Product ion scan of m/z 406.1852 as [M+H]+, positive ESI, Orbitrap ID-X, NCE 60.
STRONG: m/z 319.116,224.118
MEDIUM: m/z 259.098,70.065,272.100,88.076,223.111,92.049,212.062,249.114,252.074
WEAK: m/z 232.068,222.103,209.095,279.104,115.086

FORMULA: C20H22F3N5O
FRAGMENTS: 319.116 C16H14F3N4+; 249.114 C15H13N4+; 92.049 C6H6N+; 88.076 C4H10NO+; 70.065 C4H8N+
SMILES: Cc1cc(N2CCN(CCO)CC2)n2nc(C(F)(F)F)c(-c3ccccc3)c2n1
